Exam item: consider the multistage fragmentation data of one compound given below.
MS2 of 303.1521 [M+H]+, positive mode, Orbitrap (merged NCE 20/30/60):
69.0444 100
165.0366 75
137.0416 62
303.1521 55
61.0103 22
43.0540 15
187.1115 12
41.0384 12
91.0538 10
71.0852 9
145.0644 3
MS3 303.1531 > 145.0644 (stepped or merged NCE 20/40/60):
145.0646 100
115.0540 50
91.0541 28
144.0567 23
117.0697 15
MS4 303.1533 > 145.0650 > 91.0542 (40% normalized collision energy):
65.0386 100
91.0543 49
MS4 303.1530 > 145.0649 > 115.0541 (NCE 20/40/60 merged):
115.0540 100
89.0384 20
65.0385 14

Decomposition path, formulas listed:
C17H23N2OS+ -(C7H14N2S)-> C10H9O+ -(C3H2O)-> C7H7+
C17H23N2OS+ -(C7H14N2S)-> C10H9O+ -(CH2O)-> C9H7+
Molecular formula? C17H22N2OS. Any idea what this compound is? Neticonazole. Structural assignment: CCCCCOc1ccccc1C(=CSC)n1ccnc1.
